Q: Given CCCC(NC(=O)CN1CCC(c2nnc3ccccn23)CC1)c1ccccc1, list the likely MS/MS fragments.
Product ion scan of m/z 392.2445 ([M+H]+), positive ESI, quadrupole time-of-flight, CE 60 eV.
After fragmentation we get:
strong (>30%): 91.0550 [C7H7+] 96.0816 [C6H10N+]
medium (5-30%): 94.0660 [C6H8N+] 172.0876 [C10H10N3+]
weak (<5%): 80.0502 [C5H6N+] 81.0582 [C5H7N+]
Ion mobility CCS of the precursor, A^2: 204.0
